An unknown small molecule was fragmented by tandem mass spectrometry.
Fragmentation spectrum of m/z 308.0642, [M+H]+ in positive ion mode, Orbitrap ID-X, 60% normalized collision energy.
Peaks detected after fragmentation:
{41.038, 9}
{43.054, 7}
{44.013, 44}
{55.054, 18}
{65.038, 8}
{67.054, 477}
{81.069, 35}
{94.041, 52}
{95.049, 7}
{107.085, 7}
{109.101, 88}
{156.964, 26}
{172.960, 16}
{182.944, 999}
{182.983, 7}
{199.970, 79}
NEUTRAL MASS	307.0572
PRECURSOR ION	C15H19BrNO+
FRAGMENTS	182.944 C7H4BrO+, 109.101 C8H13+, 67.054 C5H7+
FORMULA	C15H18BrNO
RDBE	7
GROUPS	amide; benzene ring; aryl bromide
SMILES	O=C(NCCC1=CCCCC1)c1ccccc1Br
